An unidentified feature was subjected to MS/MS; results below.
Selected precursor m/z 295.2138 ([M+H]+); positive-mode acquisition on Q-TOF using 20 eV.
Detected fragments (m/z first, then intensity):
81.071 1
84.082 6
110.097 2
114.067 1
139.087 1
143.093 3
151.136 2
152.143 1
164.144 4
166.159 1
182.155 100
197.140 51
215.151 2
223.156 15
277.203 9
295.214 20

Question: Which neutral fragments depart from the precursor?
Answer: H2O (water) to 277.203
Question: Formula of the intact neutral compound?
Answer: C15H26N4O2
Question: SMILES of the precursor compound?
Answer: CN(C)c1noc(CN2CC(C)(C)OC3(CCCC3)C2)n1
